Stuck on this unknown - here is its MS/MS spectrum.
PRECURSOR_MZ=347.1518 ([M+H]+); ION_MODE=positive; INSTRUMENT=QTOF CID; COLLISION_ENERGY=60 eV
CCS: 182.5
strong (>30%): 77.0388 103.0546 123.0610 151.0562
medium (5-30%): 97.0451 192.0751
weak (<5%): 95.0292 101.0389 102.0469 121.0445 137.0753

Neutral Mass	346.1441
Fragments	192.0751 C9H10N3O2+; 151.0562 C9H8FO+; 123.0610 C8H8F+; 103.0546 C8H7+; 77.0388 C6H5+
Diagnostic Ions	77.0388 = phenyl
Formula	C17H19FN4O3
Rdbe	10
Smiles	n1nn(C2CCN(C(=O)c3cc(C)c(F)c(C)c3)CC2)cc1C(=O)O
